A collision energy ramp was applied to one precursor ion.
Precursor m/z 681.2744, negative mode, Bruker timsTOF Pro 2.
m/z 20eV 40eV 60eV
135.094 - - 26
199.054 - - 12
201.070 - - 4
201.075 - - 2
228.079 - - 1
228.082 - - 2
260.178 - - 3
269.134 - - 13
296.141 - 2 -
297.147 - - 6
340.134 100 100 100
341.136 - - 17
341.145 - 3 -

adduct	[2M-H]-
fragments	340.134 C15H22N3O4S-; 199.054 C8H11N2O2S-; 135.094 C8H11N2-
formula	C15H23N3O4S
smiles	O=C(O)CC1CCCN(S(=O)(=O)c2cnn(C3CCCC3)c2)C1
